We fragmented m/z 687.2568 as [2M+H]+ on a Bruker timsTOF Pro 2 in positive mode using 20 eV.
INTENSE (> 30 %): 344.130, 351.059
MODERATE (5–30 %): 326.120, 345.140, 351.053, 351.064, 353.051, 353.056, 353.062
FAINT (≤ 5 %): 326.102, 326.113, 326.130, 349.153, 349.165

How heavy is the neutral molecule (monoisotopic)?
343.1231
Which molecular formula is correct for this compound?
C16H19F2NO5
Which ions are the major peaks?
344.130 C16H20F2NO5+
